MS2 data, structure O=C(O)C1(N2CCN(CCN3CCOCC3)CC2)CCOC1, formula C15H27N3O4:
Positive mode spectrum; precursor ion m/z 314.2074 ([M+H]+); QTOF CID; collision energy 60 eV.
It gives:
MZ = { 97.0763, 114.0918, 112.1002, 70.0655, 84.0815, 83.0607, 68.0488, 82.0644, 111.0933, 82.0519, 69.0327, 86.0974, 69.0573 };
i = { 100, 85, 42, 22, 13, 10, 9, 8, 5, 4, 3, 3, 2 };
ion = ["C5H9N2+", "C6H12NO+", "C6H12N2+", "C4H8N+", "C5H10N+", "C4H7N2+", "C4H6N+", "C5H8N+", "C6H11N2+", "C4H6N2+", "C4H5O+", "C5H12N+", "C4H7N+"]
CCS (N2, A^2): 173.6
